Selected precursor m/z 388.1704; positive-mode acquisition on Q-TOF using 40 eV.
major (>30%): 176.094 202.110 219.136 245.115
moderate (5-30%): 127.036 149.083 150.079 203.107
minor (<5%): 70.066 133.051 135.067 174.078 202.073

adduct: [M+H]+
formula: C18H19F2N7O
smiles: Cn1ncc2c(N3CCN(C(=O)NCc4ccc(F)cc4F)CC3)ncnc21
